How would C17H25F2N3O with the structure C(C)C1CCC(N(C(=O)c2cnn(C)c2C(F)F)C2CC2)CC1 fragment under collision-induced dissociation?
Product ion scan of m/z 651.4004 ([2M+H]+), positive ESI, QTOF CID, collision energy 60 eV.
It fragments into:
"ProductMz","I(rel)","Annotation"
"69.0706","58","C5H9+"
"148.0896","39",""
"159.0367","999","C6H5F2N2O+"
"196.0874","29",""
"196.0913","101",""
CCS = 248.3
